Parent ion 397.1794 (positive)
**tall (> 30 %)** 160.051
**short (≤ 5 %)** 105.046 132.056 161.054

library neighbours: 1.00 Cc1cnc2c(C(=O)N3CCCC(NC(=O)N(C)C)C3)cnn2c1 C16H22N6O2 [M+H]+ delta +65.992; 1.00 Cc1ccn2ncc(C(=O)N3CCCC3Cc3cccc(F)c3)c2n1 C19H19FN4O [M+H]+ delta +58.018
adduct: [M+H]+
formula: C20H21FN6O2
smiles: Cc1ccn2ncc(C(=O)N3CCN(CC(=O)Nc4ccccc4F)CC3)c2n1
name: N-(2-fluorophenyl)-2-(4-{5-methylpyrazolo[1,5-a]pyrimidine-3-carbonyl}piperazin-1-yl)acetamide
instrument: Bruker timsTOF Pro 2
collision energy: 40 eV
ccs: 200.4
